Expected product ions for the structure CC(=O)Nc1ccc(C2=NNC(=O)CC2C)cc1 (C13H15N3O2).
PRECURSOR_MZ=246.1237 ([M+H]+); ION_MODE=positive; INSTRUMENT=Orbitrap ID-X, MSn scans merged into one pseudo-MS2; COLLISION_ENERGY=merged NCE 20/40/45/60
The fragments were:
65.0385 = 74 | 93.0572 = 47 (C6H7N+) | 94.0651 = 103 (C6H8N+) | 95.0491 = 53 | 103.0542 = 57 | 111.0552 = 166 (C5H7N2O+) | 115.0542 = 40 (C9H7+) | 119.0603 = 62 (C7H7N2+) | 120.0807 = 195 | 145.0761 = 46 (C9H9N2+) | 146.0965 = 54 (C10H12N+) | 159.0917 = 203 (C10H11N2+) | 160.0757 = 41 | 204.1133 = 398 (C11H14N3O+) | 205.0973 = 64 | 246.1239 = 999 (C13H16N3O2+).
